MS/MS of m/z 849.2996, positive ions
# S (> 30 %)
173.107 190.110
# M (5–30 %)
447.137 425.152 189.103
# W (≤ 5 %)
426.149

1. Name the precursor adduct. [2M+H]+
2. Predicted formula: C23H24N2O4S
3. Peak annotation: 190.110 C11H14N2O+, 189.103 C11H13N2O+, 173.107 C11H13N2+
4. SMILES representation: CCOc1ccc(S(=O)(=O)N2CCCc3cccc(NC(C)=O)c32)c2ccccc12
5. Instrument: Bruker timsTOF Pro 2
6. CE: 40 eV
7. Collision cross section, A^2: 282.1
